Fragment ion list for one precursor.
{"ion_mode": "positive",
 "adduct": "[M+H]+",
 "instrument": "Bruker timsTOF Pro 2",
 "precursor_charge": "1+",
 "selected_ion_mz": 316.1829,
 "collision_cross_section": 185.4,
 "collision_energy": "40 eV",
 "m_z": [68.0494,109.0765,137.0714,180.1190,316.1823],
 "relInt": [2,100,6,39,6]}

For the [M+H]+ case the neutral comes to 316.1829 - 1.0073 = 315.1756 Da.
Elemental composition C18H22FN3O (+3.0 ppm, RDBE 9), picked from 23 formulas within 10 ppm.
What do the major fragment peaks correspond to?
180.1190 C11H15FN+, loss of C7H8N2O
137.0714 C7H9N2O+, loss of C11H14FN
109.0765 C6H9N2+, loss of C12H14FNO
Cleaved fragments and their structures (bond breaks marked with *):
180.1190 *N1CCC(c2ccccc2F)CC1
137.0714 *C(=O)Cc1c(C)n[nH]c1C
109.0765 *Cc1c(C)n[nH]c1C
Note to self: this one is [nH]1nc(C)c(CC(=O)N2CCC(c3ccccc3F)CC2)c1C, C18H22FN3O.
